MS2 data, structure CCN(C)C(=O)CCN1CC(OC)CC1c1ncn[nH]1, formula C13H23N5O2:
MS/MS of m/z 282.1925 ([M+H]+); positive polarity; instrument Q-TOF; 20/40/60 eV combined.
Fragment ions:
80.050 4,
86.060 25,
96.056 4,
112.076 2,
114.092 9,
120.056 8,
122.072 4,
149.083 5,
181.109 100,
213.160 28,
282.193 26
CCS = 164.0
